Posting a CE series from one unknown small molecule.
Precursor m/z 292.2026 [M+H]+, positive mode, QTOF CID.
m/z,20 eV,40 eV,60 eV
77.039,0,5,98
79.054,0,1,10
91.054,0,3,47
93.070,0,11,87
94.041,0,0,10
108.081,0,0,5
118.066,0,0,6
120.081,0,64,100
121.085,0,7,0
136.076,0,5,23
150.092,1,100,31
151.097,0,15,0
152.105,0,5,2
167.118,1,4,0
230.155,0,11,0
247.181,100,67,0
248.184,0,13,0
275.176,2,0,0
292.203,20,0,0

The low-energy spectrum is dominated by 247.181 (C15H23N2O+), the high-energy spectrum by 120.081 (C8H10N+).
Major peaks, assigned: 247.181 C15H23N2O+; 230.155 C15H20NO+; 150.092 C9H12NO+; 136.076 C8H10NO+; 120.081 C8H10N+; 93.070 C7H9+; 91.054 C7H7+; 77.039 C6H5+
Formula: C16H25N3O2
Structure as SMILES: COc1c(C)cnc(CNC2(C(N)=O)CCCCC2)c1C
Q: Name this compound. 1-{[(4-methoxy-3,5-dimethylpyridin-2-yl)methyl]amino}cyclohexane-1-carboxamide
